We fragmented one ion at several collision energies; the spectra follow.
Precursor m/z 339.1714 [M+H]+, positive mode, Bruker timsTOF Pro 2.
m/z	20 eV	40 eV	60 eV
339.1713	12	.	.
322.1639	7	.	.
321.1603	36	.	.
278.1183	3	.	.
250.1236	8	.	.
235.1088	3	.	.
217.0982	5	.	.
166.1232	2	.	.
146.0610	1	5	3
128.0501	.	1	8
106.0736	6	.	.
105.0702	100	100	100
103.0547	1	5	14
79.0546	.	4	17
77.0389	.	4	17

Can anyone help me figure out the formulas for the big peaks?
321.1603 C20H21N2O2+, 105.0702 C8H9+, 103.0547 C8H7+, 79.0546 C6H7+, 77.0389 C6H5+
Elemental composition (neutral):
C20H22N2O3
Report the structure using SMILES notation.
Cc1ccc(CN(CCO)C(=O)CC2C(=O)Nc3ccccc32)cc1
Q: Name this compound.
N-(2-hydroxyethyl)-N-[(4-methylphenyl)methyl]-2-(2-oxo-2,3-dihydro-1H-indol-3-yl)acetamide
